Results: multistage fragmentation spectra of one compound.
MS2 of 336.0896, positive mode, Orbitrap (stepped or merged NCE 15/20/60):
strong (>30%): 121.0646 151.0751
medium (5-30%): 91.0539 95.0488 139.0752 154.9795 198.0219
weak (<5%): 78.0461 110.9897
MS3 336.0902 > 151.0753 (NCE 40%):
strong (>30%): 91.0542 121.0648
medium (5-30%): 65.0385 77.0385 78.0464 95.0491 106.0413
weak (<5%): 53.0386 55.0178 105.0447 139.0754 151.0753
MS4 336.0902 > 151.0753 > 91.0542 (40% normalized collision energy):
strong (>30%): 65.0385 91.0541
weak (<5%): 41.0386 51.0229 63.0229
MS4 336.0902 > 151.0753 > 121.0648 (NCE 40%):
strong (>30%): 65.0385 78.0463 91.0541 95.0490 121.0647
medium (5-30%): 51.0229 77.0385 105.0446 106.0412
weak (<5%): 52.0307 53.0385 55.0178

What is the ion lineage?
C16H18NO5S+ -(C7H7NO3S)-> C9H11O2+ -(C2H4O2)-> C7H7+
C16H18NO5S+ -(C7H7NO3S)-> C9H11O2+ -(CH2O)-> C8H9O+
What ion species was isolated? [M+H]+. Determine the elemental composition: C16H17NO5S. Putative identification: 5-{[(2,4-dimethoxyphenyl)methyl](methyl)carbamoyl}thiophene-2-carboxylic acid. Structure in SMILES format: COc1ccc(CN(C)C(=O)c2ccc(C(=O)O)s2)c(OC)c1.
